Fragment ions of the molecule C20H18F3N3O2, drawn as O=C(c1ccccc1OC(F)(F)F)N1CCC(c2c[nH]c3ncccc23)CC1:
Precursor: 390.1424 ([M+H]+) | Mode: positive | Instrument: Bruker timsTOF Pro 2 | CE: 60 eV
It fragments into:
(123.024, 100), (95.030, 70), (189.016, 66), (119.061, 31), (159.092, 15), (145.076, 13), (75.024, 9), (131.061, 8)
CCS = 190.9
